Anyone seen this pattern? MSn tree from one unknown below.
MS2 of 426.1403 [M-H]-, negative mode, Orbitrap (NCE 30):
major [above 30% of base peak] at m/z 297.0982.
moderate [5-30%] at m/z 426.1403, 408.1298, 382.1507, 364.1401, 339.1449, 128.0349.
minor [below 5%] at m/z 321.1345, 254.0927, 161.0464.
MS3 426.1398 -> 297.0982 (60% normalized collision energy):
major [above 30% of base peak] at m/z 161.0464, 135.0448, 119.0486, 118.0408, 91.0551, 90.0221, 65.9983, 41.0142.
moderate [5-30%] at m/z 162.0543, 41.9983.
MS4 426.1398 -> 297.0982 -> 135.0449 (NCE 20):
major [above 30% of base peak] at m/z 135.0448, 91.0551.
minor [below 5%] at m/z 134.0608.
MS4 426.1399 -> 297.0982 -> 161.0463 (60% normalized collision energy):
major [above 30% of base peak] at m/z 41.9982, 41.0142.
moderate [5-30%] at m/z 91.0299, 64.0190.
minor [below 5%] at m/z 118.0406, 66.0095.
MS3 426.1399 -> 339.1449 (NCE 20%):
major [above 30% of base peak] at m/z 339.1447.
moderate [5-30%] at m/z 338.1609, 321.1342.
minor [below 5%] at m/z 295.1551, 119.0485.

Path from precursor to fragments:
C20H20N5O6- -(C2HNO3)-> C18H19N4O3-
Q: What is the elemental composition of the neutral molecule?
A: C20H21N5O6
Q: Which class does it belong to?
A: Carboxylic acids and derivatives / Amino acids, peptides, and analogues
Q: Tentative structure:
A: Nc1nc(=O)c2c(CCc3ccc(C(=O)NC(CCC(=O)O)C(=O)O)cc3)c[nH]c2[nH]1
Q: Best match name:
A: (2S)-2-[[4-[2-(4-hydroxy-2-imino-1,7-dihydropyrrolo[2,3-d]pyrimidin-5-yl)ethyl]benzoyl]amino]pentanedioic acid
